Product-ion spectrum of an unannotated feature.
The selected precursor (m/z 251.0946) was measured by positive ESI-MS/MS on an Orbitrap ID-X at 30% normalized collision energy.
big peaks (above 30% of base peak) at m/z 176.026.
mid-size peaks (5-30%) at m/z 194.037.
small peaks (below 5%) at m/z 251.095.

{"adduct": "[M+H]+", "formula": "C13H15ClN2O", "groups": "alcohol; secondary amine; benzene ring; pyridine; aryl chloride", "smiles": "CC(O)CNCc1ccc(Cl)c2cccnc12"}
